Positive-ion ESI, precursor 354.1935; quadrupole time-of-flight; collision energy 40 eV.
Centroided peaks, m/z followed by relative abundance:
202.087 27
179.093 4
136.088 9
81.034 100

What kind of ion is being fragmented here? [M+H]+. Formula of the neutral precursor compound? C19H23N5O2. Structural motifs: amide, furan. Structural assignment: Cc1cc(C(=O)NCCc2nnc3n2CCC3)c(C)n1Cc1ccco1.
